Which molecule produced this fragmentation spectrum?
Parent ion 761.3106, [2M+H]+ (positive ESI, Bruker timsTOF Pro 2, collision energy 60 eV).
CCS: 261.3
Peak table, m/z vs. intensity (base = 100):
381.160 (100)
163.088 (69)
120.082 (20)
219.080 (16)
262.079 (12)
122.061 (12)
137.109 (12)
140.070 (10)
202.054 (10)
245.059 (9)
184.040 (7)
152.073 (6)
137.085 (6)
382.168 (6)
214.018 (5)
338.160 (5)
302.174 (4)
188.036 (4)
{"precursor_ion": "C34H49N8O8S2+", "formula": "C17H24N4O4S", "smiles": "CNC(=O)C1CCS(=O)(=O)C12CN(C(=O)NCc1cnc(C)cc1C)C2"}
